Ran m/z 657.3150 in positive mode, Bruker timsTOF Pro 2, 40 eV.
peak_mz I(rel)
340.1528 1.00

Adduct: [2M+Na]+
Elemental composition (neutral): C18H23NO4
Formula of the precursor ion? C36H46N2NaO8+
